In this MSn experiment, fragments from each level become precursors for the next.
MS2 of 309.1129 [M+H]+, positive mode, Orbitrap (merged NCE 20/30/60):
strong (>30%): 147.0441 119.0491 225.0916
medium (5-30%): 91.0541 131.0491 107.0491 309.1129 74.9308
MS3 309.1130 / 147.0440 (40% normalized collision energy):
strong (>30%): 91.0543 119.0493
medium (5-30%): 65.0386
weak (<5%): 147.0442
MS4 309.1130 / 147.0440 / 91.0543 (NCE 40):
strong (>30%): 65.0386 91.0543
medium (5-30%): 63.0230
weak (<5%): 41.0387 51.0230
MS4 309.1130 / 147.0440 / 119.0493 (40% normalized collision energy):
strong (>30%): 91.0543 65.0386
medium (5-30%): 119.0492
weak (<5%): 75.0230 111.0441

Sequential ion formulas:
C19H17O4+, minus C10H10O2 gives C9H7O2+, minus C2O2 gives C7H7+
C19H17O4+, minus C10H10O2 gives C9H7O2+, minus CO gives C8H7O+
Formula: C19H16O4
Smiles: O=C(C=Cc1ccc(O)cc1)CC(=O)C=Cc1ccc(O)cc1
Name: Bisdemethoxycurcumin
Main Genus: Curcuma
